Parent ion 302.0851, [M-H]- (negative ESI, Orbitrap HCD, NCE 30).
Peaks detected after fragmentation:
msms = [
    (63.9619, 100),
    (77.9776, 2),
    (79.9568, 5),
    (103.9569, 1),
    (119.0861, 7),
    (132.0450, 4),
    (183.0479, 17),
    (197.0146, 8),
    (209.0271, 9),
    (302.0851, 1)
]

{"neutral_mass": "303.0929", "fragments": "209.0271 C10H9O3S-; 183.0479 C9H11O2S-; 63.9619 O2S-", "formula": "C16H17NO3S", "smiles": "Cc1ccc(CS(=O)(=O)CC(=O)Nc2ccccc2)cc1"}
